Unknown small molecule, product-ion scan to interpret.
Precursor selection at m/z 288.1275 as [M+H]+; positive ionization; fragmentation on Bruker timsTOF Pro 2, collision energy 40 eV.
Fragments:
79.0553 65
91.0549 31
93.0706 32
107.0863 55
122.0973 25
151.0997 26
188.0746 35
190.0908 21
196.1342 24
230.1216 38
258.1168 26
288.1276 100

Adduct [M+H]+ -> M = 288.1275 - 1.0073 = 287.1202 Da
For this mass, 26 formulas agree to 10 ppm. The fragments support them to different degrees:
C12H19FN3O2P +1.2 ppm, 100%
C11H15F2N5O2 +2.9 ppm, 100%
C13H21NO4S +3.8 ppm, 100%
Explained-intensity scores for C13H21NO4S and C11H15F2N5O2 are indistinguishable; the molecular formula is C13H21NO4S (+3.8 ppm, RDBE 4).
Peak-by-peak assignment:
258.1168 C12H20NO3S+, loss of formaldehyde (CH2O)
230.1216 C11H20NO2S+, loss of C2H2O2
188.0746 C8H14NO2S+, loss of C5H8O2
151.0997 C9H13NO+, loss of C4H9O3S
122.0973 C8H12N+, loss of C5H10O4S
107.0863 C8H11+, loss of C5H11NO4S
93.0706 C7H9+, loss of C6H13NO4S
91.0549 C7H7+, loss of C6H15NO4S
79.0553 C6H7+, loss of C7H15NO4S
Each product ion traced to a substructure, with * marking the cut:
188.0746 *N1CCCC2(CCS(=O)(=O)C2)C1
Taken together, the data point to CC1(C(=O)N2CCCC3(CCS(=O)(=O)C3)C2)COC1 (C13H21NO4S).
